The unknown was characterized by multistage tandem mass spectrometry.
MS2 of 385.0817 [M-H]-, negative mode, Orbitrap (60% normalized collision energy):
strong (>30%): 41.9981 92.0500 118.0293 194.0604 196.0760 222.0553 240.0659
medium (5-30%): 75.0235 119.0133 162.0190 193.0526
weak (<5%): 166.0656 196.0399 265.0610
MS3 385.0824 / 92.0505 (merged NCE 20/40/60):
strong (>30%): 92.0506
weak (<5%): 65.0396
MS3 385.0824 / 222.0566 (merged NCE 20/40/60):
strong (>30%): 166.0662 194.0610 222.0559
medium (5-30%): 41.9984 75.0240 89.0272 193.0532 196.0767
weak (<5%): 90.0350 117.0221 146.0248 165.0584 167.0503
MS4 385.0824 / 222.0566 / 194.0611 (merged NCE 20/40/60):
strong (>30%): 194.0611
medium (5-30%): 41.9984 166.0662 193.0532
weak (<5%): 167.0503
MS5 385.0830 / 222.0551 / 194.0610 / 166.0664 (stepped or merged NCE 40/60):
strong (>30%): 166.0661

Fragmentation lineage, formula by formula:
C22H13N2O5-, minus C16H7NO5 gives C6H6N-
C22H13N2O5-, minus C8H5NO3 gives C14H8NO2-, minus CO gives C13H8NO-, minus CO gives C12H8N-
Q: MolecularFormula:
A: C22H14N2O5
Q: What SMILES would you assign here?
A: O=C(O)c1cccc(NC(=O)c2ccc3c(c2)C(=O)N(c2ccccc2)C3=O)c1
